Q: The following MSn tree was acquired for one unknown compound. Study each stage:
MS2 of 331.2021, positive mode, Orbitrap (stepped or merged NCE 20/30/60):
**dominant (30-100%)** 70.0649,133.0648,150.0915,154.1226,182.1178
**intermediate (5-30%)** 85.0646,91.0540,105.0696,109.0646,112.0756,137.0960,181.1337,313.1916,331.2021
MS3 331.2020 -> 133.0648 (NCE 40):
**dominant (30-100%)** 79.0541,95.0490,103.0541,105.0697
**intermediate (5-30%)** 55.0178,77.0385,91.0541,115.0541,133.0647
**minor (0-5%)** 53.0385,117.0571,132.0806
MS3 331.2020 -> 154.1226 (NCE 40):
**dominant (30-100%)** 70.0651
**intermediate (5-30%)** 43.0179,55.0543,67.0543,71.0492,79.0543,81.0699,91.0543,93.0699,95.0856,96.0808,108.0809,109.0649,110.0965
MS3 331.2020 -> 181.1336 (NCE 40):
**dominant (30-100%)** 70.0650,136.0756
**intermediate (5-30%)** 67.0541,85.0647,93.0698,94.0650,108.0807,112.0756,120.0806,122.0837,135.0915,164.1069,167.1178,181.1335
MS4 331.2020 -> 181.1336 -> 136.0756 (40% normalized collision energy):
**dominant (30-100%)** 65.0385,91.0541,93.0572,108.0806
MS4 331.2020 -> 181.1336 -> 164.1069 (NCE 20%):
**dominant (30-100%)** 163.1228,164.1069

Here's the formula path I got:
C19H27N2O3+ -(C10H18N2O2)-> C9H9O+
C19H27N2O3+ -(C10H11NO2)-> C9H16NO+
C19H27N2O3+ -(C9H10O2)-> C10H17N2O+ -(C2H7N)-> C8H10NO+
C19H27N2O3+ -(C9H10O2)-> C10H17N2O+ -(H3N)-> C10H14NO+
Q: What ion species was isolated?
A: [M+H]+
Q: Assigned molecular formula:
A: C19H26N2O3
Q: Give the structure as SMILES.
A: CC1(C)C2OCCCC2C1(N)C(=O)NC1c2ccccc2CC1O
